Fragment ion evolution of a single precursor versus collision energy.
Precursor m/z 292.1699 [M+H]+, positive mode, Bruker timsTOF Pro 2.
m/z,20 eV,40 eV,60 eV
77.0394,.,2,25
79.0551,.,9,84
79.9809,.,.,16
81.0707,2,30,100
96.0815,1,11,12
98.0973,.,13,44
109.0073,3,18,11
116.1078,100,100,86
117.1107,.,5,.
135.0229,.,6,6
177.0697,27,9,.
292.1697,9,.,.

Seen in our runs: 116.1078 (C6H14NO+) tops the low-energy scan, 81.0707 (C6H9+) tops the high-energy scan.
Formula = C12H25N3O3S
Name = N-[2-(aminomethyl)cyclopentyl]-2,5-dimethylmorpholine-4-sulfonamide
Smiles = CC1CN(S(=O)(=O)NC2CCCC2CN)C(C)CO1
